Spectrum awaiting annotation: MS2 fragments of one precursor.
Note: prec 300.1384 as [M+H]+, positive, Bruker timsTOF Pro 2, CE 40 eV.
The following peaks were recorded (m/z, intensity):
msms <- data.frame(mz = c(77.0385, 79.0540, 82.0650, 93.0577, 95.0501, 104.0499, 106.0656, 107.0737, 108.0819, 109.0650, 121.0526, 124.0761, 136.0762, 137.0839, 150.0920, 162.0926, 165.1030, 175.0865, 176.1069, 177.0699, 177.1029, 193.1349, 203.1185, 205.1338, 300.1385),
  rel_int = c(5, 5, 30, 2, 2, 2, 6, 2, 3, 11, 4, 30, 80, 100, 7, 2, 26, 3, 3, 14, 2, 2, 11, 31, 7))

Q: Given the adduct [M+H]+, what is the neutral mass? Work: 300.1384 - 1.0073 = 299.1311 Da.
Accurate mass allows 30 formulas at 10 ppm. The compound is C13H21N3O3S (+2.5 ppm, 5 rings plus double bonds).
Candidate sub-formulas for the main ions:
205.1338 C12H17N2O+, loss of CH5NO2S
177.0699 C6H13N2O2S+, loss of C7H9NO
165.1030 C9H13N2O+, loss of C4H9NO2S
137.0839 C8H11NO+, loss of C5H11N2O2S
136.0762 C8H10NO+, loss of C5H12N2O2S
124.0761 C7H10NO+, loss of C6H12N2O2S
82.0650 C5H8N+, loss of C8H14N2O3S
Best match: CNS(=O)(=O)C1CCN(Cc2cc(OC)cc(C)n2)C1 [C13H21N3O3S]
